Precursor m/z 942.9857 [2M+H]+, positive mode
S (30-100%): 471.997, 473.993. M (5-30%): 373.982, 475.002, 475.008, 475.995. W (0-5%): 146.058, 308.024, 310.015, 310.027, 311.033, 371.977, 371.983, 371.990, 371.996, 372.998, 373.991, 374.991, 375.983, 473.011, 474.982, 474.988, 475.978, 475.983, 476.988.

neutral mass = 470.9881
formula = C18H15Cl2N3O4S2
fragments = 373.982 C16H9ClN3O2S2+
smiles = CC(Oc1ccc(Cl)cc1Cl)C(=O)Nc1ccc(S(=O)(=O)Nc2nccs2)cc1
instrument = Bruker timsTOF Pro 2
collision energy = stepped 20/40/60 eV
ccs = 286.5
